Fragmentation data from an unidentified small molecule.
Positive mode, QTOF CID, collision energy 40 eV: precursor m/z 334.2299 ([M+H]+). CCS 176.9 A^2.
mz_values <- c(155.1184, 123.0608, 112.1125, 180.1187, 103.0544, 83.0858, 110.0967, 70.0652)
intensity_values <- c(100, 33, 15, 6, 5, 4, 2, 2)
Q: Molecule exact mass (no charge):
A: 333.2216
Q: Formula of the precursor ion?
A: C19H29FN3O+
Q: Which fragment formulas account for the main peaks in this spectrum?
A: 180.1187 C11H15FN+, 155.1184 C8H15N2O+, 123.0608 C8H8F+, 112.1125 C7H14N+, 103.0544 C8H7+, 83.0858 C6H11+
Q: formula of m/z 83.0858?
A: C6H11+
Q: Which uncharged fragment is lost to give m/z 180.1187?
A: C8H14N2O
Q: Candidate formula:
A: C19H28FN3O
Q: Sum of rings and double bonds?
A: 7
Q: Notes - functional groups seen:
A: secondary amine, urea, benzene ring, piperidine, aryl fluoride
Q: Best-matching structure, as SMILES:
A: CC1(CNC(=O)N(CCc2ccc(F)cc2)C2CC2)CCNCC1
